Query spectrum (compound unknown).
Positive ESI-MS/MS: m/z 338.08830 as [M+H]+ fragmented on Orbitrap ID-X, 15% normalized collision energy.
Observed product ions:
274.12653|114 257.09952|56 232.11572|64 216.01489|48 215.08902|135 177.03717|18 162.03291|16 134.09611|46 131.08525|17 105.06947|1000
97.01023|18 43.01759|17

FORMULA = C16H19NO3S2
NAME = N-(2-(5-acetylthiophen-2-yl)ethyl)-1-(m-tolyl)methanesulfonamide
SMILES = Cc1cccc(CS(=O)(=O)NCCc2ccc(C(C)=O)s2)c1
